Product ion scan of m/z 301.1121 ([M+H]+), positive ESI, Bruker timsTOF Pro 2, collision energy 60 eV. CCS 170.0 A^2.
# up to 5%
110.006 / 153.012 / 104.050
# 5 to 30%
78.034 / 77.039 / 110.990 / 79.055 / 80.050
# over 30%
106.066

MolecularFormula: C15H16N4OS
Annotation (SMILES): c1ccncc1C(C)N(C)Cc1nnc(-c2cccs2)o1
